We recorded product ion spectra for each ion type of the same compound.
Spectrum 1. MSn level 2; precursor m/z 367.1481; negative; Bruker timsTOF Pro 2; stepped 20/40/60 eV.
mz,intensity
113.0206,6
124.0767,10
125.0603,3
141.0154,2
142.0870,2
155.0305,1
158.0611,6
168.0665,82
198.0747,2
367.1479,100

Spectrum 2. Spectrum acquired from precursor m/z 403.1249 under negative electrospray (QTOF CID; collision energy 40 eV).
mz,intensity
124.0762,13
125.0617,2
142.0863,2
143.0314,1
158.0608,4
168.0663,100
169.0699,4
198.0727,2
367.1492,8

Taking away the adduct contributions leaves 368.1554 from 367.1481 as [M-H]-, 368.1555 from 403.1249 as [M+Cl]-.
What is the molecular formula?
C18H22F2N2O4
Determine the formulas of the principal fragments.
from the [M+Cl]- precursor, 367.1492 C18H21F2N2O4-, 168.0663 C8H10NO3-, 158.0608 C10H8NO-, 124.0762 C7H10NO-
Propose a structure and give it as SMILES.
O=C(O)C1CCC(NC(=O)N2CCOC(c3ccc(F)c(F)c3)C2)CC1
Name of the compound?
4-{[2-(3,4-difluorophenyl)morpholine-4-carbonyl]amino}cyclohexane-1-carboxylic acid
